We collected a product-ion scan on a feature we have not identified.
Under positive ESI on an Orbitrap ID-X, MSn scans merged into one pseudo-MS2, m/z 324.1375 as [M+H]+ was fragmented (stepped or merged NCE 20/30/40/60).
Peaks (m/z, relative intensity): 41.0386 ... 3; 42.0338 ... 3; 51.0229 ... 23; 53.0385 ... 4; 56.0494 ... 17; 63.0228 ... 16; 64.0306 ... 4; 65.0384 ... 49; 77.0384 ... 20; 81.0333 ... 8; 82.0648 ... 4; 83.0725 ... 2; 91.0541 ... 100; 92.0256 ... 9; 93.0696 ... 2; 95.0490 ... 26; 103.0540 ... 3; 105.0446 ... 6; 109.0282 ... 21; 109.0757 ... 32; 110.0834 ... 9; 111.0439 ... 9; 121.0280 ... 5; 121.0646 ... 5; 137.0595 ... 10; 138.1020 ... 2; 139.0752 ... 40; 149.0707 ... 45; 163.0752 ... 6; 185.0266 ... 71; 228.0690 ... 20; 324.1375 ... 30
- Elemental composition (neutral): C15H21N3O3S
- Top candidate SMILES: CCOc1ccc(S(=O)(=O)N(C)Cc2cnn(C)c2C)cc1
- Compound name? N-[(1,5-dimethyl-1H-pyrazol-4-yl)methyl]-4-ethoxy-N-methylbenzenesulfonamide
